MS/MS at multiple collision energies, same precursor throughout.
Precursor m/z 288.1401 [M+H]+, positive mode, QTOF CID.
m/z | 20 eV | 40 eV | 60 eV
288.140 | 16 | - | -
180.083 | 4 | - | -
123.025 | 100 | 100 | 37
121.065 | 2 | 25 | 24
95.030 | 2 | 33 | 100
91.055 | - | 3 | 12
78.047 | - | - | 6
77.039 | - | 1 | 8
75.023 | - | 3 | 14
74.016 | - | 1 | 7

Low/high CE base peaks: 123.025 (C7H4FO+) / 95.030 (C6H4F+).
fragments	123.025 C7H4FO+, 121.065 C8H9O+, 95.030 C6H4F+, 91.055 C7H7+, 75.023 C6H3+
formula	C17H18FNO2
smiles	COc1ccc(CCCNC(=O)c2ccc(F)cc2)cc1
